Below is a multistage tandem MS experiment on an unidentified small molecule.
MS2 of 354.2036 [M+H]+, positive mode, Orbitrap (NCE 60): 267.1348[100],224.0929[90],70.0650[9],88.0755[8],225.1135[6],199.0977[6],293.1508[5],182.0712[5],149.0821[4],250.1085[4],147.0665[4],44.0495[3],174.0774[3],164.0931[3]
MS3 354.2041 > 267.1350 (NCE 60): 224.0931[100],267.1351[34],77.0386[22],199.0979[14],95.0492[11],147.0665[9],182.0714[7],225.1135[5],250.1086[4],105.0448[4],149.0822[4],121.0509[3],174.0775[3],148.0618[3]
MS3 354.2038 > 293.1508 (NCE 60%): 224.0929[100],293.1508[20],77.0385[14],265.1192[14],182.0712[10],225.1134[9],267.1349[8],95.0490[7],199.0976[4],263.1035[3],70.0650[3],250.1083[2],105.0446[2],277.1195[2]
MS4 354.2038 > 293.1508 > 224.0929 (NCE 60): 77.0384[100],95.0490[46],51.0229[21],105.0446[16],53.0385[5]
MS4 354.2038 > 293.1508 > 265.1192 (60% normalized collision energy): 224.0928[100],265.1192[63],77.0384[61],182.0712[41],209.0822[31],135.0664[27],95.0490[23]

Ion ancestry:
C18H24N7O+ -(C4H9NO)-> C14H15N6+
C18H24N7O+ -(C2H7NO)-> C16H17N6+ -(C4H7N)-> C12H10N5+
C18H24N7O+ -(C2H7NO)-> C16H17N6+ -(C2H4)-> C14H13N6+
Which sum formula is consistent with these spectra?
C18H23N7O
Report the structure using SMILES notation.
Cn1ncc2c(Nc3ccccc3)nc(N3CCN(CCO)CC3)nc21
